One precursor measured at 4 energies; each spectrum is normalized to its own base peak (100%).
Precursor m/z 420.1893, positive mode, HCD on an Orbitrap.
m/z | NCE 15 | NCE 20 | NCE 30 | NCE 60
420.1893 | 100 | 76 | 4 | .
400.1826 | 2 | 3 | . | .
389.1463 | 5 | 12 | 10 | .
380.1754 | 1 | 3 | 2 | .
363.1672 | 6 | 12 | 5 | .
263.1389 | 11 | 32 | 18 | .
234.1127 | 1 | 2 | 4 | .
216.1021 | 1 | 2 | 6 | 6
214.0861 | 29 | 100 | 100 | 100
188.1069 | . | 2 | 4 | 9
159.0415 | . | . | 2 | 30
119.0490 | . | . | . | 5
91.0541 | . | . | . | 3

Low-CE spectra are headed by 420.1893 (C22H25F3N3O2+); high-CE spectra are headed by 214.0861 (C13H12NO2+).
ADDUCT	[M+H]+
FRAGMENTS	389.1463 C21H20F3N2O2+; 363.1672 C20H22F3N2O+; 214.0861 C13H12NO2+; 159.0415 C8H6F3+
FORMULA	C22H24F3N3O2
SMILES	c1(C(F)(F)F)ccc(CNC(=O)c2cccc(C3CCCN(C(=O)NC)C3)c2)cc1
NAME	N-METHYL-3-[3-({[4-(TRIFLUOROMETHYL)PHENYL]METHYL}CARBAMOYL)PHENYL]PIPERIDINE-1-CARBOXAMIDE
